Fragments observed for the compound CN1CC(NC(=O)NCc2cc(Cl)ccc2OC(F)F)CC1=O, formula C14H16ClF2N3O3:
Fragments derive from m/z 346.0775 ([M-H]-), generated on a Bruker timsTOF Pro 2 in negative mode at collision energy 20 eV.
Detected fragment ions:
156.022|0.19,156.030|0.07,166.008|0.03,166.012|0.04,182.005|0.05,199.029|1.00,200.024|0.05,249.022|0.04,249.027|0.07,296.082|0.85
